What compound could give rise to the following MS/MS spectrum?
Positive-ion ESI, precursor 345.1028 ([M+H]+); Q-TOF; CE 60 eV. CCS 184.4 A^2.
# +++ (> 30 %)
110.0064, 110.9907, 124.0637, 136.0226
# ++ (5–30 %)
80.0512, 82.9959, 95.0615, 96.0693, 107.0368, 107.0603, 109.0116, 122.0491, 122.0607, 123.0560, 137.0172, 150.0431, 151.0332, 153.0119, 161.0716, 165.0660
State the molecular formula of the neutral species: C16H16N4O3S. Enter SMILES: COc1ccc(NC(=O)CCc2nnc(-c3ccsc3)o2)c(C)n1.
